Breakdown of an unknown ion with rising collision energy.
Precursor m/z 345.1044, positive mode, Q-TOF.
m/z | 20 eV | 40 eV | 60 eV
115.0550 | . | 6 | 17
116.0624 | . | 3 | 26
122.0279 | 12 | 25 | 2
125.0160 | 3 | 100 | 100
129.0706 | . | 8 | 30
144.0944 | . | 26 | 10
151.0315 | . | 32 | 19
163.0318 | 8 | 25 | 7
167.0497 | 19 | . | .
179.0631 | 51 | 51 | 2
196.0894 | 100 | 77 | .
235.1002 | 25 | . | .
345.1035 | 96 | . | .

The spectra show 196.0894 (C11H15ClN+) as the strongest signal at low energy, with 125.0160 (C7H6Cl+) taking its place at high energy.
Q: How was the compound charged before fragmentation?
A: [M+H]+
Q: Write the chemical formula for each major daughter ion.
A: 235.1002 C13H16ClN2+; 196.0894 C11H15ClN+; 167.0497 C12H7O+; 151.0315 C9H8Cl+; 144.0944 C11H12+; 129.0706 C10H9+; 125.0160 C7H6Cl+; 122.0279 C3H8NO2S+
Q: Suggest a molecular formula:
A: C15H21ClN2O3S
Q: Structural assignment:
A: CCS(=O)(=O)NCC(=O)N1CCCCC1c1cccc(Cl)c1
